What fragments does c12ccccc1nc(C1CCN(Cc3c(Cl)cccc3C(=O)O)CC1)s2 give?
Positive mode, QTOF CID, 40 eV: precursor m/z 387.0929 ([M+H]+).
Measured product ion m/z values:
MAJOR: 169.005 [C8H6ClO2+], 180.021 [C9H7ClNO+], 202.069 [C12H12NS+]
MODERATE: 219.095 [C12H15N2S+], 250.063 [C13H13ClNO2+], 263.071, 369.083 [C20H18ClN2OS+], 387.094 [C20H20ClN2O2S+]
Ion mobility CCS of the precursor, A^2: 184.1
